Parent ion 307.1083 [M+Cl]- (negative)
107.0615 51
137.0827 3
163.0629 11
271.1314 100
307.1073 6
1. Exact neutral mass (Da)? 272.1386
2. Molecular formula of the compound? C13H16N6O
3. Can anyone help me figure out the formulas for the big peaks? 271.1314 C13H15N6O-; 163.0629 C7H7N4O-; 107.0615 C6H7N2-
4. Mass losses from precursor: ClH (hydrogen chloride) to 271.1314
5. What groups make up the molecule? urea, pyridine
6. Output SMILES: Cc1ccc(NC(=O)NC2CCc3ncnn3C2)cn1
7. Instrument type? Bruker timsTOF Pro 2
8. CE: 20 eV
9. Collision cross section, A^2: 245.9
